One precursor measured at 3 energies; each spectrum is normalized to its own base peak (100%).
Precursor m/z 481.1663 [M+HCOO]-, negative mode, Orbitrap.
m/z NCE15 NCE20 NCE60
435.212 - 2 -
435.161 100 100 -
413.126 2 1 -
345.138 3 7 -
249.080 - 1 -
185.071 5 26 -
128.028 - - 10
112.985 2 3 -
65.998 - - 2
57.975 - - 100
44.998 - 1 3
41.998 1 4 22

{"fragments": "435.161 C22H23N6O2S-; 41.998 CNO-", "formula": "C22H24N6O2S", "smiles": "CC1CCCN(c2nn3c(C(=O)NCCc4c[nH]c5ccccc45)cc(=O)nc3s2)C1"}
